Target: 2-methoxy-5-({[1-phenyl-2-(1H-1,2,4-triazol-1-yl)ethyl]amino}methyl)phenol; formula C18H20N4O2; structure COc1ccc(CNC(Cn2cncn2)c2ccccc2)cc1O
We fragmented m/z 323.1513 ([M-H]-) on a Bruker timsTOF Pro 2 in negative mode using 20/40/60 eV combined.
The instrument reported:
strong (>30%): 121.030 308.127 323.152
medium (5-30%): 93.034 240.102
weak (<5%): 135.044
